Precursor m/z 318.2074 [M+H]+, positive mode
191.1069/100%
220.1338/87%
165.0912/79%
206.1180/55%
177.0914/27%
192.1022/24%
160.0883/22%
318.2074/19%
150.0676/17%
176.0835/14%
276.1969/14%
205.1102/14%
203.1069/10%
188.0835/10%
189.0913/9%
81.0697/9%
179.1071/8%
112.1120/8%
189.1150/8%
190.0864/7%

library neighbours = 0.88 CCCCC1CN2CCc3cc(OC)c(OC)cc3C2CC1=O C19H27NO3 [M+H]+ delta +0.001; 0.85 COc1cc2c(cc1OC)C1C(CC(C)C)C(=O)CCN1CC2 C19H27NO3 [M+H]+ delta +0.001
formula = C19H27NO3
fragments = 220.1338 C13H18NO2+, 206.1180 C12H16NO2+, 192.1022 C11H14NO2+, 191.1069 C12H15O2+, 177.0914 C11H13O2+, 165.0912 C10H13O2+, 160.0883 C11H12O+, 150.0676 C9H10O2+
class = Organoheterocyclic compounds > Tetrahydroisoquinolines
groups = ketone, methoxy, tertiary amine, benzene ring
smiles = COc1cc2c(cc1OC)C1CC(=O)C(CC(C)C)CN1CC2
instrument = Orbitrap ID-X
collision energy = 45% (normalized)
